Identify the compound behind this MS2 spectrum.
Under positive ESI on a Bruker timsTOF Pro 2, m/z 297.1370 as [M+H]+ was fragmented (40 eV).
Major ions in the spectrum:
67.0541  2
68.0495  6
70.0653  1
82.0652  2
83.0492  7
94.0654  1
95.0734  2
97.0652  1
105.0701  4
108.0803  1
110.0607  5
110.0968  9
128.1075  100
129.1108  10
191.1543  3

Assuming [M+H]+, subtracting the adduct gives 297.1370 - 1.0073 = 296.1297 Da for the neutral.
29 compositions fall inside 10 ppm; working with C15H21ClN2O2 (+1.9 ppm; RDBE 6).
Breaking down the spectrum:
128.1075 C7H14NO+, loss of C8H8ClNO
110.0968 C7H12N+, loss of C8H10ClNO2
110.0607 C6H8NO+, loss of C9H14ClNO
83.0492 C5H7O+, loss of C10H15ClN2O
68.0495 C4H6N+, loss of C11H16ClNO2
These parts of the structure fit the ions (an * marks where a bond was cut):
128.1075 *CN1CCC(CO)CC1
Hence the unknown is O=C(CCN1CCC(CO)CC1)Nc1ccc(Cl)cc1, corresponding to C15H21ClN2O2.
